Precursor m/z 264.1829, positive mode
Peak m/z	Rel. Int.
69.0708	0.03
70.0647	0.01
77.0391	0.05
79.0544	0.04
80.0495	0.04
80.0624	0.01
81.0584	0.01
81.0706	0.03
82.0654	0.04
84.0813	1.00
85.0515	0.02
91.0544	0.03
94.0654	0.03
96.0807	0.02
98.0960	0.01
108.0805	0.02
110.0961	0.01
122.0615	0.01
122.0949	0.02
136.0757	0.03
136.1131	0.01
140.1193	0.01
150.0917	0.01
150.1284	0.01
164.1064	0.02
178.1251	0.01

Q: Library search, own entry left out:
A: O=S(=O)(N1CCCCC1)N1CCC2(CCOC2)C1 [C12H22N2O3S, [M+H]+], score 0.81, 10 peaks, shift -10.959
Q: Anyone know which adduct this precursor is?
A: [M+H]+
Q: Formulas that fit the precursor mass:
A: C11H26N3O2P (-2.4 ppm), C12H26ClN3O (-3.1 ppm), C13H21N5O (+3.9 ppm), C10H25N5OS (-9.0 ppm); 7 CHNOPSFCl formulas within 10 ppm
Q: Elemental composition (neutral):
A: C13H21N5O
Q: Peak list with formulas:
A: 84.0813 C5H10N+; 82.0654 C5H8N+; 77.0391 C6H5+
Q: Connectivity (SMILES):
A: CC(C(=O)N1CCCCC1Cc1nn[nH]n1)C1CC1
Q: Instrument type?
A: Bruker timsTOF Pro 2
Q: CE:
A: 60 eV
